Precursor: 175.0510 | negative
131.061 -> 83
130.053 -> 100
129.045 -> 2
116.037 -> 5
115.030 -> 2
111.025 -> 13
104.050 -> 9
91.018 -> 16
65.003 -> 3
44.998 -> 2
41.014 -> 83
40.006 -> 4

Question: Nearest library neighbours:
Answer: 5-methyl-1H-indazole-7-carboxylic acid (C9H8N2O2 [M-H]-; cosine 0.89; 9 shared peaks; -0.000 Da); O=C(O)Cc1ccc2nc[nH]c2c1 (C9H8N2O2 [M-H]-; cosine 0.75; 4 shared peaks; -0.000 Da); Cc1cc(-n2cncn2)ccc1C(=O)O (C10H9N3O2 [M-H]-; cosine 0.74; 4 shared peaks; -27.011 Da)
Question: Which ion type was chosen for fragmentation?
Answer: [M-H]-
Question: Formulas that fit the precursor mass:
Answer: C9H8N2O2 (-1.7 ppm), C4H9ClN6 (+3.1 ppm)
Question: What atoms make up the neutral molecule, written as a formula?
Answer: C9H8N2O2
Question: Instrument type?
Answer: Orbitrap ID-X
Question: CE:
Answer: 60% (normalized)
